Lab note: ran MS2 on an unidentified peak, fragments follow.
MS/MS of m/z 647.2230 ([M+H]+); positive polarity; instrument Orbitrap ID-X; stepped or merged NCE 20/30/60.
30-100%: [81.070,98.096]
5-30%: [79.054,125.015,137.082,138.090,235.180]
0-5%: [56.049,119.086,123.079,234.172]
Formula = C30H39ClN6O4S2
Groups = primary amine, aniline nitrogen, sulfonamide, benzene ring, pyrimidine, aryl chloride
Smiles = CNc1nccc(CN(C2CCC(N)CC2)S(=O)(=O)c2ccc(S(=O)(=O)N(Cc3ccc(Cl)cc3)C3CCCC3)cc2)n1
Name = Deltasonamide 2
